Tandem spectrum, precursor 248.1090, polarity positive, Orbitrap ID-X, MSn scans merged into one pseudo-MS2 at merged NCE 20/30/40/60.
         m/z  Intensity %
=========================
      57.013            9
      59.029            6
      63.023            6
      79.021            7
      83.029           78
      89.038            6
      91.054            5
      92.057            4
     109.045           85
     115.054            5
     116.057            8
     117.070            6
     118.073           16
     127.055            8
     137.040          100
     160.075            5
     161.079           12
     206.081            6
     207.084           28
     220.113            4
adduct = [M+H-H2O]+
neutral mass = 265.1114
candidate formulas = C7H16FN7OS (+0.7 ppm), C9H20ClN5S (-1.9 ppm), C14H16FNO3 (+3.3 ppm), C10H15N7S (+5.0 ppm); 7 CHNOPSFCl formulas within 5 ppm
formula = C14H16FNO3
fragments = 137.040 C8H6FO+; 109.045 C7H6F+; 63.023 C5H3+
smiles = Cc1cc(C(=O)N2CCCC(C(=O)O)C2)ccc1F
